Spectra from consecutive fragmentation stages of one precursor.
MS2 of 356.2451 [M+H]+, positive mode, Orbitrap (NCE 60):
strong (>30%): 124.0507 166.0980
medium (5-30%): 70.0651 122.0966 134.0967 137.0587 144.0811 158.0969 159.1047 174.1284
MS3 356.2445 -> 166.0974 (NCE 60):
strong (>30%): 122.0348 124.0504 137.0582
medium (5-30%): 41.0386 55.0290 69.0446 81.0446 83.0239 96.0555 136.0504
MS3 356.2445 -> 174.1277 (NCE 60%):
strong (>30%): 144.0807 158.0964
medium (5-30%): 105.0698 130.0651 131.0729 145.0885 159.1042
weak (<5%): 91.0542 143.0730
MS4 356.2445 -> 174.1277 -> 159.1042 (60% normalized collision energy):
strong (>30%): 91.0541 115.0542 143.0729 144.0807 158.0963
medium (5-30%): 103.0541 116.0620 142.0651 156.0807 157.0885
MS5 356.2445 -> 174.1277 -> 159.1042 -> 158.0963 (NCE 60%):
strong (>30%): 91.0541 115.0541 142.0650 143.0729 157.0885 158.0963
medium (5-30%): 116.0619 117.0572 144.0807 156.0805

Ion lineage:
C20H30N5O+ -(C12H18N2)-> C8H12N3O+
C20H30N5O+ -(C8H14N4O)-> C12H16N+ -(CH3)-> C11H13N+ -(H)-> C11H12N+
- So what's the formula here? C20H29N5O
- Inferred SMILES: CCCc1cc(NC(=O)N2Cc3ccccc3N(C)CC2CC)n(C)n1
